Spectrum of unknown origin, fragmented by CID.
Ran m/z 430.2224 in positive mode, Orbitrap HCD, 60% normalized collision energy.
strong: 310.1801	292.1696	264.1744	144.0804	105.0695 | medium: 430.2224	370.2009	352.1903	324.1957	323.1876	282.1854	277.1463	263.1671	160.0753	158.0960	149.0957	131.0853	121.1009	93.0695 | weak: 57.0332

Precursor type [M+H]+; M(neutral) = 430.2224 - 1.0073 = 429.2151 Da.
Note: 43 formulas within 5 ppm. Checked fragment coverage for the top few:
C24H31NO6 0.0 ppm, 100%
C17H31N7O4S -1.6 ppm, 100%
C25H27N5O2 -3.1 ppm, 100%
Coverage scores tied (C24H31NO6, C25H27N5O2); formula set to C24H31NO6 (0.0 ppm, RDBE 10).
Annotated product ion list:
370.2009 C22H28NO4+, loss of acetic acid (C2H4O2)
352.1903 C22H26NO3+, loss of C2H6O3
324.1957 C21H26NO2+, loss of C3H6O4
310.1801 C20H24NO2+, loss of C4H8O4
292.1696 C20H22NO+, loss of C4H10O5
282.1854 C19H24NO+, loss of C5H8O5
264.1744 C19H22N+, loss of C5H10O6
158.0960 C11H12N+, loss of C13H20O6
93.0695 C7H9+, loss of C17H23NO6
Fragment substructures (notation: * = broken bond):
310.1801 *C1CC2(C)CN3C4CC56CC(=C)C7C(O)C5C(C1)(C42)C3C6(O)C7*
Everything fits Guan-fu base A, C24H31NO6, SMILES C=C1CC23CC4C5C6(C)CC(OC(C)=O)CC57C2C(O)C1C(OC(C)=O)C3(O)C7N4C6.
